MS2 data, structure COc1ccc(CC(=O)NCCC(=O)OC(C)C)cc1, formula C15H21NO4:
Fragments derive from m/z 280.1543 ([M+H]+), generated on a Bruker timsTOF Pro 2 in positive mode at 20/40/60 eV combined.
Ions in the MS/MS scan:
W (<5%): [72.0445 [C3H6NO+]	118.0655 [C8H8N+]]
M (5-30%): [77.0388 [C6H5+]	78.0465 [C6H6+]	90.0553 [C3H8NO2+]	150.0917 [C9H12NO+]	178.0868 [C10H12NO2+]	238.1083 [C12H16NO4+]]
S (>30%): [121.0652 [C8H9O+]	220.0974 [C12H14NO3+]]
